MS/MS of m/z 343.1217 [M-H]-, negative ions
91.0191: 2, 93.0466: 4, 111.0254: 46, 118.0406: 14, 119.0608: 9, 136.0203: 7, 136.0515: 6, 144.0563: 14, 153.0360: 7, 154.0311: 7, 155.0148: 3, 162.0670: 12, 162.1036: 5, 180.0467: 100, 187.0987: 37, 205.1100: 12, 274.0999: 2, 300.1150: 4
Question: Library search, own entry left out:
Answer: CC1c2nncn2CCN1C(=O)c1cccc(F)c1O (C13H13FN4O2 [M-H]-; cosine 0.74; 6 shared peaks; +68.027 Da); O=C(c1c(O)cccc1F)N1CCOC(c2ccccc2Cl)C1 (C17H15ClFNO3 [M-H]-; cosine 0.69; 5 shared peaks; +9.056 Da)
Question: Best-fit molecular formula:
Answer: C17H17FN4O3
Question: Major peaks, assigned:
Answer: 205.1100 C10H13N4O-; 187.0987 C10H11N4-; 180.0467 C9H7FNO2-; 162.0670 C8H8N3O-; 144.0563 C8H6N3-; 119.0608 C7H7N2-; 118.0406 C6H4N3-; 111.0254 C6H4FO-
Question: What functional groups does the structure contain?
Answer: amide; phenol; benzene ring; pyridine; piperazine; aryl fluoride
Question: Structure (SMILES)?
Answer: NC(=O)c1cccnc1N1CCN(C(=O)c2ccc(F)cc2O)CC1
Question: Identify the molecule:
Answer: 2-[4-(4-fluoro-2-hydroxybenzoyl)piperazin-1-yl]pyridine-3-carboxamide
Question: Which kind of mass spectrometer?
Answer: Bruker timsTOF Pro 2
Question: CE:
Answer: 40 eV
Question: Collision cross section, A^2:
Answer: 176.3
